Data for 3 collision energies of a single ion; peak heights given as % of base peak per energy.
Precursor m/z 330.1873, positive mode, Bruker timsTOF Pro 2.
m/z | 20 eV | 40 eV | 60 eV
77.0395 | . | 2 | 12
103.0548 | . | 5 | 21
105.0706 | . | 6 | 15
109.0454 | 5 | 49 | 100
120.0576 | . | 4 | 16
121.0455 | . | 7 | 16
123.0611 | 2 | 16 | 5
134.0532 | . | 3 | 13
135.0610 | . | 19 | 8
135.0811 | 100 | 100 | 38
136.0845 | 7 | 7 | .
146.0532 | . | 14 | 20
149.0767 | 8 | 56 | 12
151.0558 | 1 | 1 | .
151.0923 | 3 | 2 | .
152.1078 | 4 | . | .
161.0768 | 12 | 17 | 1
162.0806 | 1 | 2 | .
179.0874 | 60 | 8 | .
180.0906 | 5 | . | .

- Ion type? [M+H]+
- Top-ranked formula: C20H24FNO2
- Elucidated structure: COc1cc(CNC2(c3cccc(F)c3)CCOCC2)ccc1C
